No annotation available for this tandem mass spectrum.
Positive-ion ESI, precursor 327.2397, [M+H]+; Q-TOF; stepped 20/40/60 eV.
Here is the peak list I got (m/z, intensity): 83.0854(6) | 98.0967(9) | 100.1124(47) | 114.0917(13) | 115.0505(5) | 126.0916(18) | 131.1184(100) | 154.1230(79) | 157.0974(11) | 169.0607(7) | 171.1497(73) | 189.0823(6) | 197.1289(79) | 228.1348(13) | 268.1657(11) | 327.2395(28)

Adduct [M+H]+ -> M = 327.2397 - 1.0073 = 326.2324 Da
Within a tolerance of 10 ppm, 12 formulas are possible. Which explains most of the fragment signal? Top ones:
C16H30N4O3 +1.9 ppm, 97%
C10H31N8O2P +5.1 ppm, 54%
C9H27FN10O2 +6.7 ppm, 69%
C16H30N4O3 (+1.9 ppm, RDBE 4) gives the best fit to the product ions.
Working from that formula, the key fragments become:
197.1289 C10H17N2O2+, loss of C6H14N2O
171.1497 C9H19N2O+, loss of C7H12N2O2
154.1230 C9H16NO+, loss of C7H15N3O2
131.1184 C6H15N2O+, loss of C10H16N2O2
100.1124 C6H14N+, loss of C10H17N3O3
Substructures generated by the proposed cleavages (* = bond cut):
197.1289 *C(=O)NCCC(=O)N1CCCCCC1
171.1497 *NCCC(=O)N1CCCCCC1
154.1230 *CCC(=O)N1CCCCCC1
131.1184 *NCCC(=O)NC(C)C
Compound: C1CCCCN(C(=O)CCNC(=O)NCCC(=O)NC(C)C)C1; Formula: C16H30N4O3
